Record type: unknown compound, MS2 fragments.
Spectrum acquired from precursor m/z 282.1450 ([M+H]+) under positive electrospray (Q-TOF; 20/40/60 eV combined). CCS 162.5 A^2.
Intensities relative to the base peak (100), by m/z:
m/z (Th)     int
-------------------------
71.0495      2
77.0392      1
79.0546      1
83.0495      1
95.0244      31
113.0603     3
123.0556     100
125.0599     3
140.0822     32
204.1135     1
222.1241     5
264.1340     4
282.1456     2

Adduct [M+H]+ -> M = 282.1450 - 1.0073 = 281.1377 Da
Even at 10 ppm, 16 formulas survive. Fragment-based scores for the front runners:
C13H19N3O4 +0.6 ppm, 100%
C14H15N7 -4.2 ppm, 92%
C11H24NO5P -5.3 ppm, 97%
C12H22F2NO2P +7.5 ppm, 99%
C11H16FN7O -8.2 ppm, 98%
Taking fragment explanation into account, C13H19N3O4 ranks highest (+0.6 ppm; RDBE 6).
Fragments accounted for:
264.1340 C13H18N3O3+, loss of water (H2O)
222.1241 C11H16N3O2+, loss of acetic acid (C2H4O2)
140.0822 C6H10N3O+, loss of C7H10O3
125.0599 C7H9O2+, loss of C6H11N3O2
123.0556 C6H7N2O+, loss of C7H13NO3
113.0603 C6H9O2+, loss of C7H11N3O2
95.0244 C4H3N2O+, loss of C9H17NO3
Cleavage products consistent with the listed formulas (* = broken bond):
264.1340 *C(=O)CC1(NC(=O)c2ccn(CC)n2)CCOCC1
222.1241 *C1(NC(=O)c2ccn(CC)n2)CCOCC1
140.0822 *NC(=O)c1ccn(CC)n1
125.0599 *C(=O)CC1(*)CCOCC1
The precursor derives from 2-[4-(1-ethyl-1H-pyrazole-3-amido)oxan-4-yl]acetic acid (C13H19N3O4), SMILES CCn1ccc(C(=O)NC2(CC(=O)O)CCOCC2)n1.
